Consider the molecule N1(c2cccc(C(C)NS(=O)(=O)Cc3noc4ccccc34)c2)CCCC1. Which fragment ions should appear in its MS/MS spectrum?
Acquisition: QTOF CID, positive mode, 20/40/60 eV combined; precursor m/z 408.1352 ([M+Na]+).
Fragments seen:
mass=91.053, height=10 "C7H7+"; mass=172.112, height=12 "C12H14N+"; mass=174.128, height=62 "C12H16N+"; mass=235.015, height=39; mass=237.011, height=3; mass=408.136, height=100 "C20H23N3NaO3S+"
Collision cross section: 192.1
